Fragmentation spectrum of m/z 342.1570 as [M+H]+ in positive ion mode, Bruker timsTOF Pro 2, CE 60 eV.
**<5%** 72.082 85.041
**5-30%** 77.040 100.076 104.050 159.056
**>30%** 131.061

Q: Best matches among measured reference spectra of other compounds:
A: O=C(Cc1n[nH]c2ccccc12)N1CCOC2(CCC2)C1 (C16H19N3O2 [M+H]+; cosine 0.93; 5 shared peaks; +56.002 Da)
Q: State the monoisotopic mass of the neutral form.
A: 341.1488
Q: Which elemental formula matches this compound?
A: C17H19N5O3
Q: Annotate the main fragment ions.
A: 159.056 C9H7N2O+; 131.061 C8H7N2+; 100.076 C5H10NO+; 85.041 C3H5N2O+; 77.040 C6H5+
Q: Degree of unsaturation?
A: 11
Q: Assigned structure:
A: Cc1nnc(C2CN(C(=O)Cc3n[nH]c4ccccc34)CC(C)O2)o1
